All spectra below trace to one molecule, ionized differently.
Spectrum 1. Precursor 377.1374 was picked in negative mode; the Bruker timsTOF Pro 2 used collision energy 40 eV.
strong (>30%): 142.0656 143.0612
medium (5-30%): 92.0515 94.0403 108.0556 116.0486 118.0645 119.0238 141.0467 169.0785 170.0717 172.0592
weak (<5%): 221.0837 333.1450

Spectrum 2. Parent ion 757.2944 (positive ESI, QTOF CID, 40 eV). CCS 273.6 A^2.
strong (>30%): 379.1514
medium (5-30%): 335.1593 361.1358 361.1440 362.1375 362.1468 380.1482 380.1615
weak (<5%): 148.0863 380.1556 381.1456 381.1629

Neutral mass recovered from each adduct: 378.1447 from 377.1374 as [M-H]-, 378.1436 from 757.2944 as [2M+H]+.
Q: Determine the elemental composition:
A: C19H18N6O3
Q: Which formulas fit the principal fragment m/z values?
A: from the [M-H]- precursor, 170.0717 C10H8N3-; 143.0612 C9H7N2-; 141.0467 C9H5N2-; 108.0556 C5H6N3-; 94.0403 C4H4N3-
Q: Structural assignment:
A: O=C(O)c1cc(C(=O)N2CCN(c3ncccn3)CC2)n(-c2ccccc2)n1
